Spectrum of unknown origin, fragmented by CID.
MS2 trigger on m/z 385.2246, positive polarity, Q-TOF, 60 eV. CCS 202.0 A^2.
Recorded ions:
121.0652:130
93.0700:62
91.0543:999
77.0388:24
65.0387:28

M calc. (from [M+H]+): 385.2246 - 1.0073 = 384.2173 Da
Q: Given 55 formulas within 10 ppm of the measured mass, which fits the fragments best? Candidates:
C21H28N4O3 +3.1 ppm, 100%
C19H25FN8 -3.4 ppm, 100%
C20H32O7 +6.6 ppm, 100%
On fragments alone C21H28N4O3 and C20H32O7 are a draw. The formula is C21H28N4O3 (+3.1 ppm, RDBE 10).
Here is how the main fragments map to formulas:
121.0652 C8H9O+, loss of C13H20N4O2
93.0700 C7H9+, loss of C14H20N4O3
91.0543 C7H7+, loss of C14H22N4O3; benzyl/tropylium
Record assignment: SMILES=COc1ccccc1CN1CCN(C(=O)c2n[nH]c3c2CC(C)OC3C)CC1; formula=C21H28N4O3
